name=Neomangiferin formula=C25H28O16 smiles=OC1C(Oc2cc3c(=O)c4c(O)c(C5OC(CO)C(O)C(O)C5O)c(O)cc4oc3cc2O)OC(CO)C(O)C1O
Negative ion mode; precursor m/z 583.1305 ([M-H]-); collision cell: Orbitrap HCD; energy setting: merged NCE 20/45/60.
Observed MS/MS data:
peak 244.0375 I=10 (C13H8O5-)
peak 257.0091 I=4 (C13H5O6-)
peak 258.0168 I=10 (C13H6O6-)
peak 259.0246 I=39 (C13H7O6-)
peak 271.0247 I=29 (C14H7O6-)
peak 272.0325 I=28 (C14H8O6-)
peak 273.0402 I=4 (C14H9O6-)
peak 285.0401 I=7 (C15H9O6-)
peak 299.0196 I=4 (C15H7O7-)
peak 300.0271 I=11 (C15H8O7-)
peak 301.0352 I=90 (C15H9O7-)
peak 313.0351 I=10 (C16H9O7-)
peak 330.0379 I=14 (C16H10O8-)
peak 331.0458 I=100 (C16H11O8-)
peak 343.0456 I=3 (C17H11O8-)
peak 403.0669 I=7 (C19H15O10-)
peak 421.0784 I=5 (C19H17O11-)
peak 463.0878 I=7 (C21H19O12-)
peak 493.0994 I=7 (C22H21O13-)
peak 583.1309 I=31 (C25H27O16-)
